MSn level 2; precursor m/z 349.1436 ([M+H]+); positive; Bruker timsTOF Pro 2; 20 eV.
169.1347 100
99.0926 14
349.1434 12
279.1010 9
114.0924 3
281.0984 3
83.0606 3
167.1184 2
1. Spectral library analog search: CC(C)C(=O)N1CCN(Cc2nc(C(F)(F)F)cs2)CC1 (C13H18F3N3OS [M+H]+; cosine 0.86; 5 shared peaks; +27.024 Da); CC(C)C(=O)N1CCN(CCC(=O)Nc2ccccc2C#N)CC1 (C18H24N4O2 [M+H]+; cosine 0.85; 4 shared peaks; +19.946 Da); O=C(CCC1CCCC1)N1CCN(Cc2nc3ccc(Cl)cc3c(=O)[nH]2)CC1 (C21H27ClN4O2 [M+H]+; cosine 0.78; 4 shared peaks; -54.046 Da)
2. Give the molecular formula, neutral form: C17H21ClN4O2
3. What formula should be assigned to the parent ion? C17H22ClN4O2+
4. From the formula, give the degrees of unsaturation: 9
5. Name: 1-(4-{[5-(4-chlorophenyl)-1,2,4-oxadiazol-3-yl]methyl}piperazin-1-yl)-2-methylpropan-1-one
6. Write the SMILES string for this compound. CC(C)C(=O)N1CCN(Cc2noc(-c3ccc(Cl)cc3)n2)CC1
